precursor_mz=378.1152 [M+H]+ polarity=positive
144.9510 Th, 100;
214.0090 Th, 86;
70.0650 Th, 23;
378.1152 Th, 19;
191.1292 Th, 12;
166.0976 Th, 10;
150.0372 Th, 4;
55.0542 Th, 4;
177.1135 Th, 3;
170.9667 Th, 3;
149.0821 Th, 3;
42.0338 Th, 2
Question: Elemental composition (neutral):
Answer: C17H20ClN5OS
Question: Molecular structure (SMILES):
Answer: CCC1CN2C=NC(N3CCN(C(=O)c4ccc(Cl)s4)CC3)=CC2=N1
Question: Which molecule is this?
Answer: 1-(5-CHLOROTHIOPHENE-2-CARBONYL)-4-{2-ETHYL-2H,3H-IMIDAZO[1,2-C]PYRIMIDIN-7-YL}PIPERAZINE
Question: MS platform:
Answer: Orbitrap ID-X
Question: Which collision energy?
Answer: NCE 60%
